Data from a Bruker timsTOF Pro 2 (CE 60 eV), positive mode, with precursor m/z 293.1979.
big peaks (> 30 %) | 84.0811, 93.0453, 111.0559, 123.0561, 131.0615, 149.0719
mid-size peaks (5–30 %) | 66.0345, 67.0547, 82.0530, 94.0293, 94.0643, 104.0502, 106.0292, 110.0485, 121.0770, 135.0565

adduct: [M+H]+
precursor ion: C15H25N4O2+
fragments: 149.0719 C8H9N2O+, 135.0565 C7H7N2O+, 131.0615 C8H7N2+, 123.0561 C6H7N2O+, 111.0559 C5H7N2O+, 94.0293 C5H4NO+, 93.0453 C5H5N2+, 84.0811 C5H10N+
diagnostic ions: 84.0811 = tetrahydropyridinium (piperidine type)
formula: C15H24N4O2
smiles: CCNC(=O)N1CCC(Nc2cccc(OCC)n2)CC1
name: 4-[(6-ethoxypyridin-2-yl)amino]-N-ethylpiperidine-1-carboxamide
